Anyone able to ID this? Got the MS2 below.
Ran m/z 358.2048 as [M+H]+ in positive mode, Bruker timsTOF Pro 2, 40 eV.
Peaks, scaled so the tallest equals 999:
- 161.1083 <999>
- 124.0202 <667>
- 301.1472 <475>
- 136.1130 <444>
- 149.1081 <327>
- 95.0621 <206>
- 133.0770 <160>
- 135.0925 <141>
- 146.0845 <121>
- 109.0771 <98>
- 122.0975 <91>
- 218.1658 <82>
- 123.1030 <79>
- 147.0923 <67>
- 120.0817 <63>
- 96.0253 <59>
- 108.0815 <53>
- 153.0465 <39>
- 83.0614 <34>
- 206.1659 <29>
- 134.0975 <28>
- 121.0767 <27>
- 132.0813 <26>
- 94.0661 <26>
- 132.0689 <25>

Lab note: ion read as [M+H]+, so M = 358.2048 - 1.0073 = 357.1975 Da.
formula_candidates=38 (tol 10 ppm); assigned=C19H24FN5O; error=+2.9 ppm; rdbe=10
Fragment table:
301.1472 C16H18FN4O+, loss of C3H7N
153.0465 C7H6FN2O+, loss of C12H19N3
124.0202 C6H3FNO+, loss of C13H22N4
96.0253 C5H3FN+, loss of C14H22N4O
83.0614 C4H7N2+, loss of C15H18FN3O
Fragments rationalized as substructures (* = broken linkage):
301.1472 *CCCC(CNC(=O)c1ccncc1F)C(*)c1ccnn1C
153.0465 *CNC(=O)c1ccncc1F
124.0202 *C(=O)c1ccncc1F
96.0253 *c1ccncc1F
The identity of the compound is Cn1nccc1C1C(CNC(=O)c2ccncc2F)CCCN1C1CC1, formula C19H24FN5O.
